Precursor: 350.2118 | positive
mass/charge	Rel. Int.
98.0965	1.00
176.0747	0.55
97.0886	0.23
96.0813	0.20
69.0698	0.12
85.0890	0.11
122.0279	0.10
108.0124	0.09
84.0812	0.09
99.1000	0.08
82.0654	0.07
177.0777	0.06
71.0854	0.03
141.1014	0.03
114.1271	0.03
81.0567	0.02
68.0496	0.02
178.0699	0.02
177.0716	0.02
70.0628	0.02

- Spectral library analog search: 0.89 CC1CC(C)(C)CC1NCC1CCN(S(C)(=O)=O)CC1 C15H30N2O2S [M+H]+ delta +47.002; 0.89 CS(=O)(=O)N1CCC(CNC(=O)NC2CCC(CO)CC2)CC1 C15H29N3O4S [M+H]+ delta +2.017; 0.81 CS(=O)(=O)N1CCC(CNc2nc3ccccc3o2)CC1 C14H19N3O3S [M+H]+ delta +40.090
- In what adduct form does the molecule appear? [M+H]+
- Candidate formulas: C20H28FNO3 (-2.3 ppm), C15H31N3O4S (+2.9 ppm), C17H29F2NO4 (-5.6 ppm), C19H23N7 (+8.7 ppm), C18H25F2N5 (-9.4 ppm); 27 CHNOPSFCl formulas within 10 ppm
- Formula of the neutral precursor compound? C15H31N3O4S
- Any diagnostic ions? 84.0812 = tetrahydropyridinium (piperidine type)
- SMILES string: OC(CNC(=O)NCC1CCN(S(C)(=O)=O)CC1)C(CC)CC
- Instrument: Bruker timsTOF Pro 2
- Which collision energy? 60 eV
- Collision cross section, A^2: 180.7
